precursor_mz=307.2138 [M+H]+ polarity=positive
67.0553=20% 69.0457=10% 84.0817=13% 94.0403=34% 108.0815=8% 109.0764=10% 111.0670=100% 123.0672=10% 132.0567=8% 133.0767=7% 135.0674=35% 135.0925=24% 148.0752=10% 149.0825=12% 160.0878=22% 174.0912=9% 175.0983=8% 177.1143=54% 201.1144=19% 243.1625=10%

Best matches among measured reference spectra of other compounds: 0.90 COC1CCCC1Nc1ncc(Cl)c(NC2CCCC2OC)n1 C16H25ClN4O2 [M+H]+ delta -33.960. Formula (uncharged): C16H26N4O2. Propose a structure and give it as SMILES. COC1CCCC1Nc1ccnc(NC2CCCC2OC)n1. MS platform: Bruker timsTOF Pro 2. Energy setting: 60 eV.
